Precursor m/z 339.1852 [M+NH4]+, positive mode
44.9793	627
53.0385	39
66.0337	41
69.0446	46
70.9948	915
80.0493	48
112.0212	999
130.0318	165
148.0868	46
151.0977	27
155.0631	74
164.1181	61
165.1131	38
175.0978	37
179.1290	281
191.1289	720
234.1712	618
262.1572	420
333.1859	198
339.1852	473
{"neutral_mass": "321.1511", "formula": "C16H23N3O2S", "smiles": "O=C(C1CN(Cc2nc3c(s2)CCC3)CCO1)N1CCCC1", "instrument": "Orbitrap ID-X, MSn scans merged into one pseudo-MS2", "collision_energy": "stepped or merged NCE 20/30/40/60"}
